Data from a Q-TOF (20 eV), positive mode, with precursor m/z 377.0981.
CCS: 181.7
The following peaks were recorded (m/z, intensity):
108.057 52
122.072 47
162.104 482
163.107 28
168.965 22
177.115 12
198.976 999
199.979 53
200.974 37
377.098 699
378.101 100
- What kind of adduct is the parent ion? [M+H]+
- Which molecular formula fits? C17H21BrN4O
- Assigned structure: COc1ccc(Br)cc1CNC1CCN(c2ncccn2)CC1
